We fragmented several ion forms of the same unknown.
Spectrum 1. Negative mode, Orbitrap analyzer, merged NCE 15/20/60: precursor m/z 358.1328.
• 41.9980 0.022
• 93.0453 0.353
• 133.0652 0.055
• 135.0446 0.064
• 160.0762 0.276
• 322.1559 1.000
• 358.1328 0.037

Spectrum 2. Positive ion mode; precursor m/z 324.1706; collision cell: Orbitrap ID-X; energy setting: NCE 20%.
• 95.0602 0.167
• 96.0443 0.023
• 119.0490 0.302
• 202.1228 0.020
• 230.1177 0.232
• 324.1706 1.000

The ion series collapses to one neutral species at 323.1634 from 358.1328 as [M+Cl]-, 323.1633 from 324.1706 as [M+H]+.
- Based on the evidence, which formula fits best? C19H21N3O2
- Assign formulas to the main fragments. from the [M+Cl]- precursor, 322.1559 C19H20N3O2-; 160.0762 C10H10NO-; 133.0652 C9H9O-; 93.0453 C5H5N2-
- Name: 1-(4-methylbenzoyl)-N-(pyridin-4-yl)piperidine-3-carboxamide
- Structural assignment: Cc1ccc(C(=O)N2CCCC(C(=O)Nc3ccncc3)C2)cc1
